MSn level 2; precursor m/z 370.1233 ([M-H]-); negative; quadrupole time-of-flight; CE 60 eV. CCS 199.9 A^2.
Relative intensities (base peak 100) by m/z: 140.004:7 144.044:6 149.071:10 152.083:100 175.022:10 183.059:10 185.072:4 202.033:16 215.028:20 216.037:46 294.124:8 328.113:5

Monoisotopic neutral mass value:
371.1304
Write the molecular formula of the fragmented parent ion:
C19H20N3O3S-
What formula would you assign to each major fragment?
216.037 C11H8N2OS-; 215.028 C11H7N2OS-; 202.033 C11H8NOS-
Formula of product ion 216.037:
C11H8N2OS-
Loss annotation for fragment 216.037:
C8H12NO2
Predicted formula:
C19H21N3O3S
How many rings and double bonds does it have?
11
What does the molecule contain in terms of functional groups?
amide, benzene ring, piperidine, thiazole
Candidate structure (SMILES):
N(C(=O)C1CCCCN1C(C)=O)c1nc(-c2ccc3c(c2)CCO3)cs1
